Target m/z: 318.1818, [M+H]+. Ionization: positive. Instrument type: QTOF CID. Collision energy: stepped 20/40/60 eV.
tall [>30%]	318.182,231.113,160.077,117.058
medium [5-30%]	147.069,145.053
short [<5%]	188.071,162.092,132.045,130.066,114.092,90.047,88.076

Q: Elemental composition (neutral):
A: C17H23N3O3
Q: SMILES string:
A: COc1ccc2c(ccn2CC(=O)NCCN2CCOCC2)c1
